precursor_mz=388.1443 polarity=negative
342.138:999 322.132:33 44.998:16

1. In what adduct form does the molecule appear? [M+HCOO]-
2. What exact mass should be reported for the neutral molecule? 343.1456
3. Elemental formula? C14H19F2N5O3
4. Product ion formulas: 342.138 C14H18F2N5O3-, 322.132 C14H17FN5O3-
5. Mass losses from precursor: CH2O2 (formic acid from the adduct) to 342.138
6. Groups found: amide, urea, morpholine, pyrrolidine, pyrazole
7. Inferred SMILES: O=C(Cn1cc(NC(=O)N2CCC(F)(F)C2)cn1)N1CCOCC1
8. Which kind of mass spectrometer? Orbitrap ID-X
9. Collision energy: NCE 15
